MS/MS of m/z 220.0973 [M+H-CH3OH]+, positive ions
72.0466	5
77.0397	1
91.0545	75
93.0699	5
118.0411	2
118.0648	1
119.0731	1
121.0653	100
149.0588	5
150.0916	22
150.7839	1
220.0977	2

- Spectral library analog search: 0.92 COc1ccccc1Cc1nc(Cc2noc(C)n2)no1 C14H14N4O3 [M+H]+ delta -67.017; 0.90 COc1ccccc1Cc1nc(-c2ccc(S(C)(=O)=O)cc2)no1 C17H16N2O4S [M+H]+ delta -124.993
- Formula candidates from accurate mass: C13H17NO4 (+1.9 ppm), C11H19F2NOS (+2.8 ppm), C11H14FN5O (-8.0 ppm); 9 CHNOPSFCl formulas within 10 ppm
- Based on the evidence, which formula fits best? C13H17NO4
- Calculated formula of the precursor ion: C12H14NO3+
- Assign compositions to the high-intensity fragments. 150.0916 C9H12NO+; 149.0588 C9H9O2+; 121.0653 C8H9O+; 93.0699 C7H9+; 91.0545 C7H7+; 72.0466 C3H6NO+
- Give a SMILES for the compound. COC(=O)CCNC(=O)Cc1ccccc1OC
- Which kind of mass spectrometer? Bruker timsTOF Pro 2
- Energy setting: stepped 20/40/60 eV
- CCS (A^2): 147.0
